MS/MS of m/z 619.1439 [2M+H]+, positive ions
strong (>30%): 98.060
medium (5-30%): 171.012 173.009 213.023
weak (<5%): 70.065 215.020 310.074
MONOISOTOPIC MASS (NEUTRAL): 309.0680
Which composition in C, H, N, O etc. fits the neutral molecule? C14H13ClFN3O2
What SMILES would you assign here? N1C(=O)CCCC1Cc1nc(-c2cccc(Cl)c2F)no1
Instrument: Bruker timsTOF Pro 2
Collision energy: 60 eV
Collision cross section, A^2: 222.5
